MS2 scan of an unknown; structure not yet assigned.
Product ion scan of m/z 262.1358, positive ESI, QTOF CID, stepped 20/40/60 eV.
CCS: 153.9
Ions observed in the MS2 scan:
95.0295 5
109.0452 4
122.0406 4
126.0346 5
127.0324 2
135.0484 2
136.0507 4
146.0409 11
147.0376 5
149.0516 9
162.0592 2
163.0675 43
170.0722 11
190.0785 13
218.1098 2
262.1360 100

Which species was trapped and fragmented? [M+H]+. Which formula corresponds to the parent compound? C14H16FN3O. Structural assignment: CC1(C)CN(c2ncnc3cccc(F)c23)CCO1. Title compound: 4-(2,2-dimethylmorpholin-4-yl)-5-fluoroquinazoline.
